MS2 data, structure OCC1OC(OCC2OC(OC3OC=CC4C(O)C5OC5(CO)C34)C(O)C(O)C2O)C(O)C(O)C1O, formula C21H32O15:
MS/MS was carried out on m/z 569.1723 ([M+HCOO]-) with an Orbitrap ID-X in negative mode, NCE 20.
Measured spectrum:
mzs = [181.050,179.055,161.045,149.045,143.034,131.034,119.034,113.024,101.024,89.024,71.013,59.013];
intensities = [21,100,20,4,13,5,19,13,11,44,11,14];
